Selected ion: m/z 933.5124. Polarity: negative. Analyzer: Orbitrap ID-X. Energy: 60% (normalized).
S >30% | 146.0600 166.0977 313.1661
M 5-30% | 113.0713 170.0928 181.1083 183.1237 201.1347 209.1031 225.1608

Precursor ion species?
[M+Cl]-
Molecular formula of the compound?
C48H70N10O7
Can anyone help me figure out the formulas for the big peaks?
225.1608 C12H21N2O2-
SMILES:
CCC(C)C(NC(=O)C(N)CC(C)C)C(=O)N1CCCC1C(=O)N1CCCC1C(=O)NC(Cc1ccccc1)C(=O)NC(Cc1c[nH]c2ccccc12)C(=O)NC(CCCCN)C(N)=O
